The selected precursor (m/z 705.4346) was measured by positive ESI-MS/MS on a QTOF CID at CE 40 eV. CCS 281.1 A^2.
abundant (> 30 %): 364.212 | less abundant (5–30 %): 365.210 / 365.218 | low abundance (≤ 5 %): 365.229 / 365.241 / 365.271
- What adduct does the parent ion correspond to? [2M+Na]+
- Which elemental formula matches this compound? C19H27N5O
- What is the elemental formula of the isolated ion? C38H54N10NaO2+
- Fragmentation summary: 364.212 C19H27N5NaO+
- Rings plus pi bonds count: 9
